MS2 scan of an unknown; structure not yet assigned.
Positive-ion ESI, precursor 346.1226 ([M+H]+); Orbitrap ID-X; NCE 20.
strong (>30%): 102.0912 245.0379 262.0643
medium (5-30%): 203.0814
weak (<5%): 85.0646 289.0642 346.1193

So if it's [M+H]+, the molecule itself is 346.1226 - 1.0073 = 345.1153 Da.
36 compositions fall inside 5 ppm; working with C17H19N3O3S (+1.8 ppm; RDBE 10).
Reading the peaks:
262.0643 C12H12N3O2S+, loss of C5H8O
245.0379 C12H9N2O2S+, loss of C5H11NO
203.0814 C11H11N2O2+, loss of C6H9NOS
102.0912 C5H12NO+, loss of C12H8N2O2S
Portions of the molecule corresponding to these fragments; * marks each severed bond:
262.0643 *NC(=S)Nc1cccc(NC(=O)c2ccco2)c1
245.0379 *C(=S)Nc1cccc(NC(=O)c2ccco2)c1
203.0814 *Nc1cccc(NC(=O)c2ccco2)c1
102.0912 *NC(=O)CCCC
Identified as CCCCC(=O)NC(=S)Nc1cccc(NC(=O)c2ccco2)c1 (molecular formula C17H19N3O3S).
